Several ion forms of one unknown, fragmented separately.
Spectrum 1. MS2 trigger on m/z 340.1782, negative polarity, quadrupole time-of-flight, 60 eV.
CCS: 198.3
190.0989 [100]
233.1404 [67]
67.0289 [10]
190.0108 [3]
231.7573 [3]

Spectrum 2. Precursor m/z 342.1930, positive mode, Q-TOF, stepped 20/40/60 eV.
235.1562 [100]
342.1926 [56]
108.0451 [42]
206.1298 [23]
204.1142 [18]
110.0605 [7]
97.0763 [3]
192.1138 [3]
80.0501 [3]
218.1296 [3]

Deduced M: 341.1855 from 340.1782 as [M-H]-; 341.1857 from 342.1930 as [M+H]+.
{"formula": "C18H23N5O2", "fragments": "from the [M+H]+ precursor, 235.1562 C12H19N4O+; 206.1298 C11H16N3O+; 204.1142 C11H14N3O+; 110.0605 C6H8NO+; 108.0451 C6H6NO+", "smiles": "C1CN(C(=O)c2c[nH]cc2C)CC1c1cc(O)nc(N2CCCC2)n1"}
